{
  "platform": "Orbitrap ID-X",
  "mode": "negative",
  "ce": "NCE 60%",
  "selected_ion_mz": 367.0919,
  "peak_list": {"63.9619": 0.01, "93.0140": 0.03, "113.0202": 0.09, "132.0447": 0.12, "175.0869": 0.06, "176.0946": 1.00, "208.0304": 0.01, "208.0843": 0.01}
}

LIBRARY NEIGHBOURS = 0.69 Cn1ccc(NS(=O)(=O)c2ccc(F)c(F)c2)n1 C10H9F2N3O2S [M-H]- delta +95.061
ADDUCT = [M-H]-
FORMULA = C17H18F2N2O3S
FRAGMENTS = 176.0946 C10H12N2O-; 132.0447 C8H6NO-; 113.0202 C6H3F2-
SMILES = CN(C)C(=O)Cc1ccc(NS(=O)(=O)Cc2cc(F)cc(F)c2)cc1
